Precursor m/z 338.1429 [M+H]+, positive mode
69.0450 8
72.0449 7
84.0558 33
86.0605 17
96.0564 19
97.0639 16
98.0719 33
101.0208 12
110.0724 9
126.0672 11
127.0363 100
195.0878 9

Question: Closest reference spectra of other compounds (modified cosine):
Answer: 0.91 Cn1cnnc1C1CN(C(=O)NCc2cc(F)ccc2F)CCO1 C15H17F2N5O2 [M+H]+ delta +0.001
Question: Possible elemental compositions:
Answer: C15H17F2N5O2 (+1.8 ppm), C16H26Cl2FNO (-5.7 ppm), C14H21F2NO6 (+5.7 ppm), C14H19N5O5 (-8.9 ppm); 50 CHNOPSFCl formulas within 10 ppm
Question: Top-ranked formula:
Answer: C15H17F2N5O2
Question: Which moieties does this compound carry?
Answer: urea; benzene ring; morpholine; aryl fluoride
Question: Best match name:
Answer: N-[(3,4-difluorophenyl)methyl]-2-(4-methyl-4H-1,2,4-triazol-3-yl)morpholine-4-carboxamide
Question: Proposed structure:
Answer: Cn1cnnc1C1CN(C(=O)NCc2ccc(F)c(F)c2)CCO1
Question: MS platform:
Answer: Bruker timsTOF Pro 2
Question: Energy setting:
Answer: 60 eV
Question: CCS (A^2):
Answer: 172.1
